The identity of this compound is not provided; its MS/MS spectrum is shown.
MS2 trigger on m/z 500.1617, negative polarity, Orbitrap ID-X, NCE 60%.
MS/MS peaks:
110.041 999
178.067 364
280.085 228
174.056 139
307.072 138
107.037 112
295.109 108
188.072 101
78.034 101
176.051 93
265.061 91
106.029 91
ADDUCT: [M-H]-
FORMULA: C28H24FN3O5
GROUPS: amide, methoxy, benzene ring, pyridine, aryl fluoride
SMILES: COc1cc2nccc(Oc3ccc(NC(=O)C4(C(=O)Nc5ccc(F)cc5)CC4)cc3)c2cc1OC
NAME: Cabozantinib
